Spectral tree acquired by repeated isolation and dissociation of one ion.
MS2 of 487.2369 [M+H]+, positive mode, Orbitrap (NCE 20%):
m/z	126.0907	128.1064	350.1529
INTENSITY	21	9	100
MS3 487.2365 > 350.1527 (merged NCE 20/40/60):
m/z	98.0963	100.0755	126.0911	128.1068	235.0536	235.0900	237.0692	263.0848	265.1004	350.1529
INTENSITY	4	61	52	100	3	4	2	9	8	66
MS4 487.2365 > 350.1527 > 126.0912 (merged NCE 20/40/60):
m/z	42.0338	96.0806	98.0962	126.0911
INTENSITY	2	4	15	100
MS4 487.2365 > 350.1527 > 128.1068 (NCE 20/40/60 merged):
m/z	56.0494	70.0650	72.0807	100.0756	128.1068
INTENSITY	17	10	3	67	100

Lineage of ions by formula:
C25H35N4O4S+ -(C8H11NO)-> C17H24N3O3S+ -(C10H12N2O2S)-> C7H12NO+
C25H35N4O4S+ -(C8H11NO)-> C17H24N3O3S+ -(C10H10N2O2S)-> C7H14NO+
1. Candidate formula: C25H34N4O4S
2. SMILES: COc1ccc(C)cc1NC(=O)CSc1nc(=O)n(CCCN2CCOCC2)c2c1CCCC2
